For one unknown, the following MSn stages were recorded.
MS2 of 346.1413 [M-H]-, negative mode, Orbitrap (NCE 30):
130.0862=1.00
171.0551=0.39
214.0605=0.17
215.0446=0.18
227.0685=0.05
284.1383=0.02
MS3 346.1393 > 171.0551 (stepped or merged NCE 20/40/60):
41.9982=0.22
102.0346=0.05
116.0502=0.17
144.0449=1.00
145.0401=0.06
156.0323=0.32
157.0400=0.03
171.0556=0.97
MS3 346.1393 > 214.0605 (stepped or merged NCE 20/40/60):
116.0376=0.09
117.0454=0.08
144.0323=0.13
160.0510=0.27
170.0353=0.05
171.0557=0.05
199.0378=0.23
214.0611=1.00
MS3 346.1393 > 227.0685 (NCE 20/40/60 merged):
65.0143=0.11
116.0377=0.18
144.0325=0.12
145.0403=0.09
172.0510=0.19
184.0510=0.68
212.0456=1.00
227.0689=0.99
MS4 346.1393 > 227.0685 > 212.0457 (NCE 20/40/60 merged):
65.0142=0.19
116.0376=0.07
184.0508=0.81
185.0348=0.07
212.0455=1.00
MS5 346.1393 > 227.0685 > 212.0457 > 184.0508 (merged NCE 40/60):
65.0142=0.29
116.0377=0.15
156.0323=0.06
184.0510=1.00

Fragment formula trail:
C17H20N3O5- -(C7H13NO4)-> C10H7N2O-
C17H20N3O5- -(C6H12O3)-> C11H8N3O2-
1. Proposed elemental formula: C17H21N3O5
2. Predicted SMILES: CCC(C)C(NC(=O)C(C)n1c(=O)[nH]c2ccccc2c1=O)C(=O)O
3. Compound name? EiM07-17663
